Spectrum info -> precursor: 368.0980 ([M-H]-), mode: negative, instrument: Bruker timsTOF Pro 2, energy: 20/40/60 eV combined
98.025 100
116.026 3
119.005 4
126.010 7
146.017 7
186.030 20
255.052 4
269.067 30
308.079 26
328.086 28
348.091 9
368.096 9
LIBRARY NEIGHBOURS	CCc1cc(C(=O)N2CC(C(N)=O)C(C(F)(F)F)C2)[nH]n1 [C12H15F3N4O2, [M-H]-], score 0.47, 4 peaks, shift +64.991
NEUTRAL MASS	369.1049
FORMULA	C15H14F3N5O3
PRECURSOR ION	C15H13F3N5O3-
FRAGMENTS	348.091 C15H12F2N5O3-, 328.086 C15H11FN5O3-, 308.079 C15H10N5O3-, 269.067 C11H8F3N4O-, 255.052 C12H7N4O3-
NEUTRAL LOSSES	FH (hydrogen fluoride) to 348.091
RDBE	10
SMILES	O=C(CCN1C(=O)CCC1=O)NCc1nnc2ccc(C(F)(F)F)cn12
